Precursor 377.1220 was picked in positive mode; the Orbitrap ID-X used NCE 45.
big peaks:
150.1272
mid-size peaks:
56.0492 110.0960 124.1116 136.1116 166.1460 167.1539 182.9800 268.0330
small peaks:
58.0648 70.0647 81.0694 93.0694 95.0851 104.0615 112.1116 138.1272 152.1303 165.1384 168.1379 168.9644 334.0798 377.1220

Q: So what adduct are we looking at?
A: [M+H]+
Q: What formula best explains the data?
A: C19H25BrN2O
Q: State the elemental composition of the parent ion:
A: C19H26BrN2O+
Q: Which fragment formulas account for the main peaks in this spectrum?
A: 182.9800 C8H8Br+; 166.1460 C10H18N2+; 150.1272 C10H16N+; 136.1116 C9H14N+; 124.1116 C8H14N+
Q: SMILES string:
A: O=C(CCc1ccccc1Br)N1CC(N2CC3CCCC3C2)C1
